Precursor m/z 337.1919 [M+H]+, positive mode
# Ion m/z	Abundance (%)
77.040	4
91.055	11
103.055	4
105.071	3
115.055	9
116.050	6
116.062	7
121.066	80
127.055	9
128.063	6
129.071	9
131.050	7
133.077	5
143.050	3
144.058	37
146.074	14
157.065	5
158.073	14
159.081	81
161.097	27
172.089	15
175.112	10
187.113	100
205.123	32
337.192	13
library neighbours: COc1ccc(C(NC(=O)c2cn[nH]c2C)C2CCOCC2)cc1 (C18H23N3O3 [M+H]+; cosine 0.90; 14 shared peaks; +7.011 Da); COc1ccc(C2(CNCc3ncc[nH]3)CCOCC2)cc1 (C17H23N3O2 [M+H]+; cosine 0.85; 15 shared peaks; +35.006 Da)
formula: C21H24N2O2
diagnostic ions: 91.055 = benzyl/tropylium
smiles: c1cc(C#N)ccc1CNCC1(c2ccc(OC)cc2)CCOCC1
name: 4-[({[4-(4-methoxyphenyl)oxan-4-yl]methyl}amino)methyl]benzonitrile
instrument: Bruker timsTOF Pro 2
collision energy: 20/40/60 eV combined
ccs: 187.2
